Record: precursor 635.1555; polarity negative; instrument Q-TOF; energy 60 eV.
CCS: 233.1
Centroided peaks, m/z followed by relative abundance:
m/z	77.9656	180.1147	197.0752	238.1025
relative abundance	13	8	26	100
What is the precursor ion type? [2M-H]-
Enter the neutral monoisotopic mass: 318.0820
Neutral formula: C11H18N4O3S2
Propose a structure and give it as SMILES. Cc1ncc(CNC(=O)C2CCN(S(N)(=O)=O)CC2)s1
